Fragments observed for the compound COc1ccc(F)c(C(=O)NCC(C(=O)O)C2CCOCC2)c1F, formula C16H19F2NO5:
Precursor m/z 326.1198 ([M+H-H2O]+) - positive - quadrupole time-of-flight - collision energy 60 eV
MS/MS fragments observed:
[95.0495]=100 C6H7O+
[95.0290]=30 C6H4F+
[67.0544]=27 C5H7+
[143.0314]=25 C7H5F2O+
[93.0703]=23 C7H9+
[91.0537]=22 C7H7+
[77.0391]=17 C6H5+
[65.0383]=16 C5H5+
[171.0249]=12 C8H5F2O2+
[171.0288]=10
[81.0703]=8 C6H9+
[75.0231]=8 C6H3+
[93.0351]=6
[115.0383]=6 C5H7O3+
[108.0249]=6
[83.0500]=5 C5H7O+
[79.0548]=5 C6H7+
[98.0717]=3 C6H10O+
[81.0325]=3 C5H5O+
